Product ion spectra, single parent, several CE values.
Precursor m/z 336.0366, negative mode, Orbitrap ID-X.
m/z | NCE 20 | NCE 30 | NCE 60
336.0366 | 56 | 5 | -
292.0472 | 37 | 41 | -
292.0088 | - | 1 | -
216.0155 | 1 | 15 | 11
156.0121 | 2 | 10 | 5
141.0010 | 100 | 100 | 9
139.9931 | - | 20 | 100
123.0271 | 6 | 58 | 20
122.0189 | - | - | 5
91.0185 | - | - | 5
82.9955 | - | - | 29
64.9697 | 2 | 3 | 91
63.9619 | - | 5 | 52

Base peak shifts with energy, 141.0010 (C6H5O2S-) first, then 139.9931 (C6H4O2S-) at the top of the ramp.
ADDUCT: [M-H]-
FRAGMENTS: 292.0472 C14H14NO2S2-, 216.0155 C8H10NO2S2-, 156.0121 C6H6NO2S-, 141.0010 C6H5O2S-, 139.9931 C6H4O2S-, 123.0271 C7H7S-, 82.9955 C4H3S-, 64.9697 HO2S-
FORMULA: C15H15NO4S2
SMILES: O=C(O)c1ccc(S(=O)(=O)N2CCCC2c2ccsc2)cc1
